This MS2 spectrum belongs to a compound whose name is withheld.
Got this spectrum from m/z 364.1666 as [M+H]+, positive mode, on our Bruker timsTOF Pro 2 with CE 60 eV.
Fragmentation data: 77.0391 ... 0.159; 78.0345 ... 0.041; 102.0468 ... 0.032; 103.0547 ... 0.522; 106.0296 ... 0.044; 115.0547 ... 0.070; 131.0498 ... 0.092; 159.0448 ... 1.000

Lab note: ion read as [M+H]+, so M = 364.1666 - 1.0073 = 363.1593 Da.
Within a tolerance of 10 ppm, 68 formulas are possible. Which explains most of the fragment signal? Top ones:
C18H22FN3O4 -0.3 ppm, 100%
C14H21N9OS +1.0 ppm, 100%
C21H21N3O3 +2.8 ppm, 100%
Tie-break: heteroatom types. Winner C21H21N3O3 (+2.8 ppm, RDBE 13); runner-up C18H22FN3O4 needs more element kinds.
Candidate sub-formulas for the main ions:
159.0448 C10H7O2+, loss of C11H15N3O
131.0498 C9H7O+, loss of C12H15N3O2
115.0547 C9H7+, loss of C12H15N3O3
106.0296 C6H4NO+, loss of C15H18N2O2
103.0547 C8H7+, loss of C13H15N3O3
102.0468 C8H6+, loss of C13H16N3O3
78.0345 C5H4N+, loss of C16H18N2O3
77.0391 C6H5+, loss of C15H17N3O3; phenyl
Fragmentation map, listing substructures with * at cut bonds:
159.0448 *C(=O)c1oc2ccccc2c1C
131.0498 *c1oc2ccccc2c1C
106.0296 *C(=O)c1cccnc1
78.0345 *c1cccnc1
Note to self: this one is Cc1c(C(=O)N2CCC(NC(=O)c3cccnc3)CC2)oc2ccccc12, C21H21N3O3.
